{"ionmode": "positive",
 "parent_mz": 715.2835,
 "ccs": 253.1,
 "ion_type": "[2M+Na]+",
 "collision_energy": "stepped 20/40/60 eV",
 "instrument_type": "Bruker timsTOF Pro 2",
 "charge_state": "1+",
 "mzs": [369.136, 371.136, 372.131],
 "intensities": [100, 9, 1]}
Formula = C17H22N4O2S
